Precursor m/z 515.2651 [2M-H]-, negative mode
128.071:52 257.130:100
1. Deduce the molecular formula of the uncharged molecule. C15H18N2O2
2. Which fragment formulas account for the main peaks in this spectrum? 257.130 C15H17N2O2-, 128.071 C6H10NO2-
3. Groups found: carboxylic acid; tertiary amine; benzene ring; indole
4. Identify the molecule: rac-(1R,2R)-2-({[(1H-indol-6-yl)methyl](methyl)amino}methyl)cyclopropane-1-carboxylic acid
5. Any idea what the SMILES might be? c12cc[nH]c1cc(CN(C)CC1CC1C(=O)O)cc2
6. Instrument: Bruker timsTOF Pro 2
7. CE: stepped 20/40/60 eV
8. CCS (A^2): 226.8
